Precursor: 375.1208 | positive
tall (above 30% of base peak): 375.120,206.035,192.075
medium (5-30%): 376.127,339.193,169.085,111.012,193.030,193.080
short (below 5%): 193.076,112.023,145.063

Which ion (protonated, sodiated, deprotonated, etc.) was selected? [M+Na]+
Formula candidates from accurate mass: C14H20N6O3S (-0.5 ppm), C13H24N2O7S (+3.3 ppm), C14H25FN2O3S2 (+7.1 ppm); 84 CHNOPSFCl formulas within 10 ppm
Candidate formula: C14H20N6O3S
Note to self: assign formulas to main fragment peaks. 206.035 C7H9N3NaOS+; 192.075 C7H11N3NaO2+
Functional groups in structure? alcohol, urea, pyrrolidine
2D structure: Cc1noc(C2CC(O)CN2C(=O)Nc2nnc(CC(C)C)s2)n1
Instrument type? Bruker timsTOF Pro 2
CE: 20/40/60 eV combined
CCS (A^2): 196.0
